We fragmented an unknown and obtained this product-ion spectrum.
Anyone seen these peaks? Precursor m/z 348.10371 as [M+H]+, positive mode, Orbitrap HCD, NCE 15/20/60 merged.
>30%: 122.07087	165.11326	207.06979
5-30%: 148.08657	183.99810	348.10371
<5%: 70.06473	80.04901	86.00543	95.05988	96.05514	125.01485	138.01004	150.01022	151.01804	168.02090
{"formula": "C16H18ClN5S", "smiles": "Cc1cc(Cl)ccc1NC(=S)N1CCN(c2ncccn2)CC1"}
